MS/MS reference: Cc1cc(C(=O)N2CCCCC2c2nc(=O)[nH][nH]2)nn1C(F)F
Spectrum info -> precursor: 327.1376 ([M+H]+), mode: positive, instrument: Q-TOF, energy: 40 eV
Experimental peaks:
+++ [above 30% of base peak] at m/z 159.0368 [C6H5F2N2O+]	109.0402 [C5H5N2O+].
++ [5-30%] at m/z 152.0822 [C7H10N3O+].
+ [below 5%] at m/z 84.0814 [C5H10N+]	242.1065	124.0511 [C5H6N3O+]	98.0353 [C3H4N3O+].
CCS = 173.4
